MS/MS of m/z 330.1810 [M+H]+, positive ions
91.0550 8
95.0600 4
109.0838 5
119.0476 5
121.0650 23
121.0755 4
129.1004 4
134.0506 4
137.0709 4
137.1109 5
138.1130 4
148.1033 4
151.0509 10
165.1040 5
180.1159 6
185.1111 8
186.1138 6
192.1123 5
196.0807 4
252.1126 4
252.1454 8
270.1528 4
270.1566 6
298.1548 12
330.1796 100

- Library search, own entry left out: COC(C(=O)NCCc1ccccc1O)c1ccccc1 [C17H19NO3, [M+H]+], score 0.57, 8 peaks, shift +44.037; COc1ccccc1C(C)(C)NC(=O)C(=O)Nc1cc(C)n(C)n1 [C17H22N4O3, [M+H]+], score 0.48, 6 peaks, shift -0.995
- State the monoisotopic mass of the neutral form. 329.1739
- Provide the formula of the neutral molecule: C18H23N3O3
- Substructures: amide, methoxy, benzene ring, imidazole
- SMILES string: CCn1ccnc1C1OCCC1NC(=O)C(OC)c1ccccc1
- MS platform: Bruker timsTOF Pro 2
- CE: 20/40/60 eV combined
- CCS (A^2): 182.6
